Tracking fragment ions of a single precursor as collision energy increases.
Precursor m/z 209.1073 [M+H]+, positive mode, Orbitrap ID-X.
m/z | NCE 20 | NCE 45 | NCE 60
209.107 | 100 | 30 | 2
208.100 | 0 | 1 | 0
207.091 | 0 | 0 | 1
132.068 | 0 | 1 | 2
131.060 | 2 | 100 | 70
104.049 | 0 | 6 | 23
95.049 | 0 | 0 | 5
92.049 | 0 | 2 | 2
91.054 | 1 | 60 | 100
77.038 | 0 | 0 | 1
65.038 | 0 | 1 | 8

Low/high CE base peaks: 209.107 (C14H13N2+) / 91.054 (C7H7+).
{"formula": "C14H12N2", "class": "Organoheterocyclic compounds > Benzimidazoles", "np_class": "Alkaloids / Anthranilic acid alkaloids", "smiles": "c1ccc(Cc2nc3ccccc3[nH]2)cc1", "name": "Bendazol", "reported_from": "Illicium verum"}
